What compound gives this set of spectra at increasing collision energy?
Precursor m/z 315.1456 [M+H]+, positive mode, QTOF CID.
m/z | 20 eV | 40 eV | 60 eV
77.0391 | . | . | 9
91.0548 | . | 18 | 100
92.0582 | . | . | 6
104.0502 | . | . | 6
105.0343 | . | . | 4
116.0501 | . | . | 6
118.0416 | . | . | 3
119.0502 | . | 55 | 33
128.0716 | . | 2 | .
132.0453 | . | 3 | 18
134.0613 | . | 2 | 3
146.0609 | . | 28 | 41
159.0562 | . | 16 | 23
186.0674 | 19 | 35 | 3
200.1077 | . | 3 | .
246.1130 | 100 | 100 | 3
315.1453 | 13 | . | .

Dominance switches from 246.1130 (C14H16NO3+) to 91.0548 (C7H7+) across the collision energy range.
Question: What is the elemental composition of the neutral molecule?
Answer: C16H18N4O3
Question: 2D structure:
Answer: OC(=O)C1(C)CCN(C(=O)c2ccccc2Cn2cncn2)C1
